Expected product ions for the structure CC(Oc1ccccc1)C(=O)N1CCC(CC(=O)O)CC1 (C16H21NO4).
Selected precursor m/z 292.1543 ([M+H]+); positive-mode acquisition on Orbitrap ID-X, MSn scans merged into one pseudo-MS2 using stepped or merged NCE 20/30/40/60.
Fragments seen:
|mass|I(rel)|ion|
|-----|-----|-----|
|51.0229|27|C4H3+|
|56.0494|9|C3H6N+|
|58.0650|7|C3H8N+|
|77.0385|13|C6H5+|
|81.0697|6|C6H9+|
|82.0650|100|C5H8N+|
|84.0805|17|C5H10N+|
|91.0541|7|C7H7+|
|93.0697|15|C7H9+|
|95.0490|36|C6H7O+|
|121.0647|94|C8H9O+|
|126.0912|19|C7H12NO+|
|128.0704|25|C6H10NO2+|
|140.1069|17|C8H14NO+|
|142.0862|89|C7H12NO2+|
|144.1018|67|C7H14NO2+|
|170.1176|44|C9H16NO2+|
|198.1125|15|C10H16NO3+|
|199.1203|33|C10H17NO3+|
|292.1546|96|C16H22NO4+|
